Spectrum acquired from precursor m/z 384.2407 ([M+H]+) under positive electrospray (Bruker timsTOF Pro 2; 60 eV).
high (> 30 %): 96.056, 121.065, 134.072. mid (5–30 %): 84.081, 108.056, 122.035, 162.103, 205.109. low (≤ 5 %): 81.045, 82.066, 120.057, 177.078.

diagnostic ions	121.065 = methoxybenzyl; 84.081 = tetrahydropyridinium (piperidine type)
formula	C21H29N5O2
rdbe	10
groups	methoxy, aniline nitrogen, urea, benzene ring, piperidine
smiles	COc1ccc(CCC(C)NC(=O)N2CCC(Nc3cccnn3)CC2)cc1
